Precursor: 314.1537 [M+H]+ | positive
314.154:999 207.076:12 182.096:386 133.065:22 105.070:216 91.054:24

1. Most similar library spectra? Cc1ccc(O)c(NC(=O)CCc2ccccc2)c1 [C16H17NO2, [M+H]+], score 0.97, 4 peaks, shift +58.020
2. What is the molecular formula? C22H19NO
3. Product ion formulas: 182.096 C13H12N+; 105.070 C8H9+
4. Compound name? N-(9H-fluoren-2-yl)-3-phenylpropanamide
5. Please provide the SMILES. O=C(CCc1ccccc1)Nc1ccc2c(c1)Cc1ccccc1-2
6. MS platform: Orbitrap ID-X
7. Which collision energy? NCE 20%
